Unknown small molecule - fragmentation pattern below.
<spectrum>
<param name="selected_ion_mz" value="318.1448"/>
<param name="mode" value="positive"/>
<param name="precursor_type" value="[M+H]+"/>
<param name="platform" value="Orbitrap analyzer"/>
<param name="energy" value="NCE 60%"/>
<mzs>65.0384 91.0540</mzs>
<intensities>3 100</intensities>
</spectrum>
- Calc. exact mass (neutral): 317.1376
- What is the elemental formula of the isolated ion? C16H20N3O4+
- Assign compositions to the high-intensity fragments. 91.0540 C7H7+
- What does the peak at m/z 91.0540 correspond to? C7H7+
- The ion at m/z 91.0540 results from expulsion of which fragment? C9H13N3O4
- Any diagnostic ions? 91.0540 = benzyl/tropylium
- What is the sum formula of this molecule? C16H19N3O4
- Ring/double-bond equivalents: 9
- Notes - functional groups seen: carboxylic acid; imide; tertiary amine; urea; benzene ring; piperidine
- Predicted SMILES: O=C(O)CN1C(=O)NC2(CCN(Cc3ccccc3)CC2)C1=O
- Compound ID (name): (8-Benzyl-2,4-dioxo-1,3,8-triaza-spiro[4.5]dec-3-yl)-acetic acid
